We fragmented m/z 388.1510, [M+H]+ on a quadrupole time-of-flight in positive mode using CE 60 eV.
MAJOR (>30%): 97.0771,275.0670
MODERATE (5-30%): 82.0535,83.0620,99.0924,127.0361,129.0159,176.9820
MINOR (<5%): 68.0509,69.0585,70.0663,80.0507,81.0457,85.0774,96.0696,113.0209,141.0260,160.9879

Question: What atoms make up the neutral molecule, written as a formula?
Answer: C17H23F2N3O3S
Question: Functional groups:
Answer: amide, tertiary amine, sulfonamide, benzene ring, piperidine, piperazine, aryl fluoride
Question: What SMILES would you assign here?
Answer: O=C(CN1CCN(S(=O)(=O)c2ccc(F)cc2F)CC1)N1CCCCC1
